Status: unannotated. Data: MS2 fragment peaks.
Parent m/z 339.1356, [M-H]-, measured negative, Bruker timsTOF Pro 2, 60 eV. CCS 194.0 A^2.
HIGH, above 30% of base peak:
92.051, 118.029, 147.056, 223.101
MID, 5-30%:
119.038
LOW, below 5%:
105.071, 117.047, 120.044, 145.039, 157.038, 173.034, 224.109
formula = C19H20N2O4
name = methyl 2-{[4-(2,6-dimethylbenzamido)phenyl]formamido}acetate
smiles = COC(=O)CNC(=O)c1ccc(NC(=O)c2c(C)cccc2C)cc1
